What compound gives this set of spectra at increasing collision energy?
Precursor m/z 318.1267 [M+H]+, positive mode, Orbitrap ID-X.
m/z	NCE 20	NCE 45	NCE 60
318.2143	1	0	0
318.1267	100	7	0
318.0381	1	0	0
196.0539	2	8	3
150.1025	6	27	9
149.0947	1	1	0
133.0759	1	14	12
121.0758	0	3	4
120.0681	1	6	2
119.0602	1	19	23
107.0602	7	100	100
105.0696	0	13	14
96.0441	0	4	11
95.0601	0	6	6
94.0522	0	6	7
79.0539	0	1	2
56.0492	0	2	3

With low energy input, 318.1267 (C16H20N3O2S+) is the prominent product ion; with high energy input, 107.0602 (C6H7N2+) is.
Elemental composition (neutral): C16H19N3O2S
Best-matching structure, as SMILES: O=S(=O)(CCc1ccccc1)NC1CN(c2ccccn2)C1
Chemical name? 2-phenyl-N-[1-(pyridin-2-yl)azetidin-3-yl]ethane-1-sulfonamide
